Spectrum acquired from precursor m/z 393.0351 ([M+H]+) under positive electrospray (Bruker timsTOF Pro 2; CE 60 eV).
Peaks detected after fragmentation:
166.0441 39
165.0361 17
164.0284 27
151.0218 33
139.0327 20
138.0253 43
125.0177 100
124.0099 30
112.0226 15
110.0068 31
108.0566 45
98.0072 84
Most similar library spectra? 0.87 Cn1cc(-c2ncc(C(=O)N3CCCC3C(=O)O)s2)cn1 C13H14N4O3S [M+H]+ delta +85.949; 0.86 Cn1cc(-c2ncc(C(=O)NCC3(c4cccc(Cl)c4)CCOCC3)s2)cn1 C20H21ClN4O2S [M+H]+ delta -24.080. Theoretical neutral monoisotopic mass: 392.0265. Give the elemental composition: C17H14Cl2N4OS. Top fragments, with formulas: 166.0441 C7H8N3S+; 138.0253 C6H6N2S+; 125.0177 C5H5N2S+. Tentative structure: c1(C(=O)NC2CC2c2cccc(Cl)c2Cl)cnc(-c2cnn(C)c2)s1.
